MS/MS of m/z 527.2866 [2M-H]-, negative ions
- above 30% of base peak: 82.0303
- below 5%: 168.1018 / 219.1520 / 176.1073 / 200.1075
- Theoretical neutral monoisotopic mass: 264.1474
- Give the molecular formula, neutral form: C14H20N2O3
- MS2 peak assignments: 219.1520 C13H19N2O-, 168.1018 C9H14NO2-, 82.0303 C4H4NO-
- Structure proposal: Cc1cc(CN2C(C(=O)O)CC3CCCCC32)no1
- Which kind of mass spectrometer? Bruker timsTOF Pro 2
- CE: 60 eV
- CCS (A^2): 222.7
